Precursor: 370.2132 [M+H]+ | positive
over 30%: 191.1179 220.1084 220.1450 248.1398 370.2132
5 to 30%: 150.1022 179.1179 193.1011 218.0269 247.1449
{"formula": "C21H27N3O3", "smiles": "Cc1ccc(C)c(OCC(=O)N2CCC3CCC32c2nnc(C(C)C)o2)c1", "instrument": "Orbitrap ID-X", "collision_energy": "NCE 20%"}
